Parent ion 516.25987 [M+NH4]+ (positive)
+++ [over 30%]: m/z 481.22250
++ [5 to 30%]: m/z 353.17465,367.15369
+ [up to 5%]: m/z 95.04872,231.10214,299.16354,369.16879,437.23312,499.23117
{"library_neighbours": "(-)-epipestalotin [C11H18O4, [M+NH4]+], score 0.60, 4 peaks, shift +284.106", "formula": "C28H34O8", "fragments": "499.23117 C28H35O8+, 481.22250 C28H33O7+, 367.15369 C22H23O5+, 353.17465 C22H25O4+", "rdbe": "12", "class": "Organoheterocyclic compounds / Dihydrofurans", "np_class": "Polyketides > Aromatic polyketides > Sorbicilinoids", "name": "Dihydrotrichotetronine", "smiles": "CC=CC=CC(O)=C1C(=O)C2(C)C(=O)C(C)(O)C1C(C1(C)OC(=O)C(C)=C1O)C2C(=O)CCC=CC", "reported_from": "Trichoderma citrinoviride", "instrument": "Orbitrap ID-X", "collision_energy": "15% (normalized)"}
